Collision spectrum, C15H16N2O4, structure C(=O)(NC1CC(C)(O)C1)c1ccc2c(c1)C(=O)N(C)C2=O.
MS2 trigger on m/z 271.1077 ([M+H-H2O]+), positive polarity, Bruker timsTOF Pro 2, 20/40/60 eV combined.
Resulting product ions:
mz,intensity
188.0353,100
103.0186,58
75.0233,21
160.0399,13
271.1079,13
74.0153,4
Collision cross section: 164.9
